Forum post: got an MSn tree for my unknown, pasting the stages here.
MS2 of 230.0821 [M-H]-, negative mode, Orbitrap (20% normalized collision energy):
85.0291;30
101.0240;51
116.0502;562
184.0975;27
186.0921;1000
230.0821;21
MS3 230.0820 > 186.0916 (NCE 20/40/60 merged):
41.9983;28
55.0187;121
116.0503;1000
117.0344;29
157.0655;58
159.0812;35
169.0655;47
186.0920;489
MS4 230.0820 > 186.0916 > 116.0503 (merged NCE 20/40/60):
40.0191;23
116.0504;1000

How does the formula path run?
C13H12NO3- -(CO2)-> C12H12NO- -(C4H6O)-> C8H6N-
Question: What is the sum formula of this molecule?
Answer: C13H13NO3
Question: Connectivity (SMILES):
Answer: O=C(O)C1(C(=O)N2Cc3ccccc3C2)CC1
Question: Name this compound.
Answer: 1-(isoindoline-2-carbonyl)cyclopropanecarboxylic acid
